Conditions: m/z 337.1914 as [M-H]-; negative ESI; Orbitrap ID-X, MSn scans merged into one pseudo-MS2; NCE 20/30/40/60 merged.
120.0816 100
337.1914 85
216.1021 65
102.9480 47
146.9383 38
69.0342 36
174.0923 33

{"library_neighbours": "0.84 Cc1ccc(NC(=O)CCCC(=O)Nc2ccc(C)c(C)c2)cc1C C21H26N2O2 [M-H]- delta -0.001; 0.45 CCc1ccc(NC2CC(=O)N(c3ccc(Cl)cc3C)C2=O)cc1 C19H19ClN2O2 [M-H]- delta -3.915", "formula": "C21H26N2O2", "fragments": "216.1021 C13H14NO2-, 174.0923 C11H12NO-, 120.0816 C8H10N-, 69.0342 C4H5O-", "groups": "amide; benzene ring", "name": "N,N'-bis(2,3-dimethylphenyl)pentanediamide", "smiles": "Cc1cccc(NC(=O)CCCC(=O)Nc2cccc(C)c2C)c1C"}
